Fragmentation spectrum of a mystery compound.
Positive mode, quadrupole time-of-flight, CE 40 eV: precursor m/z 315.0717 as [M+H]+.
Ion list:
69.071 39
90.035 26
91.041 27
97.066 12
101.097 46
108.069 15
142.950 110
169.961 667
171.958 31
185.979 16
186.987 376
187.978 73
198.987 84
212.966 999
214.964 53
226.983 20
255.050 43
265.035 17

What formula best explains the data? C13H19BrN2O2
Structure, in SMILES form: CCC(C)C(OC)C(=O)Nc1ccc(Br)c(C)n1
